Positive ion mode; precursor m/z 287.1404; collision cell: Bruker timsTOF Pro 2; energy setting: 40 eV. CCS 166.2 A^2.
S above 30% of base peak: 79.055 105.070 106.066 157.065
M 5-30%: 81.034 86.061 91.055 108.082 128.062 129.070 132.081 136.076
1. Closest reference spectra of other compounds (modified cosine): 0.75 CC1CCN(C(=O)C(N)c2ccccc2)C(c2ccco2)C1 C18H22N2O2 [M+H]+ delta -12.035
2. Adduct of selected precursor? [M+H]+
3. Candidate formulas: C10H20F2N2O5 (-3.2 ppm), C7H20FN6O3P (+4.4 ppm), C16H18N2O3 (+4.8 ppm), C12H22F3O2P (+7.6 ppm); 30 CHNOPSFCl formulas within 10 ppm
4. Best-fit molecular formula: C16H18N2O3
5. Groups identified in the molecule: amide, primary amine, benzene ring, morpholine, furan
6. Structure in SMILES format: o1cccc1C1CN(C(=O)C(N)c2ccccc2)CCO1
